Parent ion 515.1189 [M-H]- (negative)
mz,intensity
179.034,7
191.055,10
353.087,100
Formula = C25H24O12
Diagnostic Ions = 191.055 = quinate, 179.034 = caffeate
Rdbe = 14
Class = Organooxygen compounds / Alcohols and polyols
Np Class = Shikimates and Phenylpropanoids; Phenylpropanoids (C6-C3)
Smiles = O=C(C=Cc1ccc(O)c(O)c1)OC1CC(O)(C(=O)O)CC(OC(=O)C=Cc2ccc(O)c(O)c2)C1O
Name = Dicaffeoylquinic acid
Main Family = Asteraceae
Instrument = Orbitrap ID-X
Collision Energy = 20% (normalized)
